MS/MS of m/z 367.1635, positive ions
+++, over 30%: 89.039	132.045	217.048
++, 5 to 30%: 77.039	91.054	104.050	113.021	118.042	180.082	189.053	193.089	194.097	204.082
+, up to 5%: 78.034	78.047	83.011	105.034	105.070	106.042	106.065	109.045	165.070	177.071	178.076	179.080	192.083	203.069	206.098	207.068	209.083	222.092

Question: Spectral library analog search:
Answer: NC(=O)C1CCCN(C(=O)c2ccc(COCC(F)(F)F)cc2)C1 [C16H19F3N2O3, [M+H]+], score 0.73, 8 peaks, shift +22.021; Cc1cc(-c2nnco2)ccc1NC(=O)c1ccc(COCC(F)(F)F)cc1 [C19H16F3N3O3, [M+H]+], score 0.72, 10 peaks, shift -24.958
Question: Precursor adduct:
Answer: [M+H]+
Question: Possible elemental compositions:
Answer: C14H19FN8O3 (-0.5 ppm), C19H21F3N2O2 (+1.9 ppm), C18H26ClF3O2 (-3.1 ppm), C22H20F2N2O (+5.1 ppm), C11H23FN8O3S (-9.7 ppm); 85 CHNOPSFCl formulas within 10 ppm
Question: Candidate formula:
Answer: C19H21F3N2O2
Question: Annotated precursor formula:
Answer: C19H22F3N2O2+
Question: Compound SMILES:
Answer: CN(C)Cc1ccccc1NC(=O)c1ccc(COCC(F)(F)F)cc1
Question: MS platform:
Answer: Bruker timsTOF Pro 2
Question: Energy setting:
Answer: 60 eV
Question: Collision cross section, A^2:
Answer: 190.9
